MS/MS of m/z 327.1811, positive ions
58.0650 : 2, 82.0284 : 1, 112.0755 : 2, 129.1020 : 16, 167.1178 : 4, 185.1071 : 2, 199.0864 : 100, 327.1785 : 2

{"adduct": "[M+H]+", "formula": "C18H22N4O2", "fragments": "199.0864 C12H11N2O+, 129.1020 C6H13N2O+", "name": "N1-(2-ethylquinolin-4-yl)piperidine-1,3-dicarboxamide", "smiles": "CCc1cc(NC(=O)N2CCCC(C(N)=O)C2)c2ccccc2n1", "instrument": "Orbitrap ID-X", "collision_energy": "NCE 30"}
